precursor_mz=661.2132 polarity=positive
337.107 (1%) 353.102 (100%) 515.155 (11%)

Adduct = [M+H]+
Formula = C32H36O15
Neutral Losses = C6H10O4 (an anhydro-deoxyhexose) to 515.155
Class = Phenylpropanoids and polyketides > Isoflavonoids > Isoflavans
Smiles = CC1OC(OCC2OC(OCC3(C)C=Cc4c(cc5occ(-c6ccc(O)cc6)c(=O)c5c4O)O3)C(O)C(O)C2O)C(O)C(O)C1O
Instrument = Orbitrap ID-X
Collision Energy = 15% (normalized)
